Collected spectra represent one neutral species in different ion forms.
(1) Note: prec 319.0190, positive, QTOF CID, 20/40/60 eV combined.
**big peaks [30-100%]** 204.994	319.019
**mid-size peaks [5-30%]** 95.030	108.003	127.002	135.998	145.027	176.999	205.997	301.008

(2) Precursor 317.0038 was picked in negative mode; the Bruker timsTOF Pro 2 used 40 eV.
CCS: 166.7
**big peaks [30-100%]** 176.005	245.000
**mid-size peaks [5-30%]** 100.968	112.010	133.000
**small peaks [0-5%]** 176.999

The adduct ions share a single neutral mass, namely 318.0117 from 319.0190 as [M+H]+; 318.0111 from 317.0038 as [M-H]-.
Provide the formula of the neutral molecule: C12H9F3N2OS2. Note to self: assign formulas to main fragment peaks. from the [M-H]- precursor, 133.000 C7H3NS-; 112.010 C4H4N2S-; 100.968 CF3S-. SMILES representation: Cc1cnc(NC(=O)c2ccc(SC(F)(F)F)cc2)s1.
